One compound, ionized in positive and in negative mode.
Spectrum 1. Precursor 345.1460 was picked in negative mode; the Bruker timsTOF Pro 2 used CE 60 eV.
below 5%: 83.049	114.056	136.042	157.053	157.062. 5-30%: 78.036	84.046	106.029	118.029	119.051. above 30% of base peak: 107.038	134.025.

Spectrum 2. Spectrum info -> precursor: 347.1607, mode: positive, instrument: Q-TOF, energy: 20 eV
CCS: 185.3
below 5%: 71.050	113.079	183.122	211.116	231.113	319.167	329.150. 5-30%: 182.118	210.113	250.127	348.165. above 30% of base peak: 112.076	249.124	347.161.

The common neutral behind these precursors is 346.1533 from 345.1460 as [M-H]-, 346.1534 from 347.1607 as [M+H]+.
Formula: C18H22N2O5
Fragments: from the [M-H]- precursor, 134.025 C7H4NO2-; 118.029 C7H4NO-; 107.038 C6H5NO-; 84.046 C4H6NO-; 78.036 C5H4N-
Smiles: O=C(Nc1ccc2c(c1)OCO2)C1CCN(C(=O)C2CCCO2)CC1
